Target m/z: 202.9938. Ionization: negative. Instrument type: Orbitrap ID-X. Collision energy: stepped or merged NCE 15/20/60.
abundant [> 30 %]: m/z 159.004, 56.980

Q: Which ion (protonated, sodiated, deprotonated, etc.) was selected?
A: [M-H]-
Q: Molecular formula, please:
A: C7H9O3PS
Q: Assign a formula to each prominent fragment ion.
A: 159.004 C6H8OPS-
